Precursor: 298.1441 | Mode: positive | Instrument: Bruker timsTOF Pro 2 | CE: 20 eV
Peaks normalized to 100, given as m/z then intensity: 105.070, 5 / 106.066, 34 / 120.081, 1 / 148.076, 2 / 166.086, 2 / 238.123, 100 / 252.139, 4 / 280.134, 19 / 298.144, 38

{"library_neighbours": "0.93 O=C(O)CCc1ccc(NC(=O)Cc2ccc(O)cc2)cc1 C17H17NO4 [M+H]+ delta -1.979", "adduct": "[M+H]+", "formula": "C18H19NO3", "fragments": "280.134 C18H18NO2+; 252.139 C17H18NO+; 238.123 C16H16NO+; 106.066 C7H8N+; 105.070 C8H9+", "neutral_losses": "H2O (water) to 280.134; CH2O2 (formic acid (or H2O + CO)) to 252.139; C2H4O2 (acetic acid) to 238.123", "smiles": "Cc1ccc(CC(=O)Nc2ccc(CCC(=O)O)cc2)cc1"}
